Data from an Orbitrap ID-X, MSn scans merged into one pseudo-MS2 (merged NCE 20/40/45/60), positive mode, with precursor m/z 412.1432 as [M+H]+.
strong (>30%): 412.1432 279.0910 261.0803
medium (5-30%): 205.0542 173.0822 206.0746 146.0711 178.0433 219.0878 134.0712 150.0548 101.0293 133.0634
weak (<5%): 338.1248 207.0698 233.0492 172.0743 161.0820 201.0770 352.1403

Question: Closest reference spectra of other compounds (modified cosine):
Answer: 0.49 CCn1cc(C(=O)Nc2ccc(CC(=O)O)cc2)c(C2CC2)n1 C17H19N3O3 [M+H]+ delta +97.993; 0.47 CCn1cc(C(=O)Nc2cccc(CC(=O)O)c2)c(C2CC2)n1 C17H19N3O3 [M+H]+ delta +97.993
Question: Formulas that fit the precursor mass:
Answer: C17H25ClF3N3OS (+0.1 ppm), C20H21N5O3S (-1.4 ppm), C22H22ClN3O3 (+2.3 ppm), C20H18F5N3O (-2.6 ppm), C12H28ClF2N5O2S2 (+4.4 ppm); 80 CHNOPSFCl formulas within 5 ppm
Question: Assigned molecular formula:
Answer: C20H21N5O3S
Question: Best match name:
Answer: N-(2,3-dihydro-1,4-benzodioxin-6-yl)-6-methyl-4-(thiomorpholin-4-yl)pyrazolo[1,5-a]pyrazine-2-carboxamide
Question: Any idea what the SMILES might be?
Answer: O1CCOc2ccc(NC(=O)c3cc4c(N5CCSCC5)nc(C)cn4n3)cc21
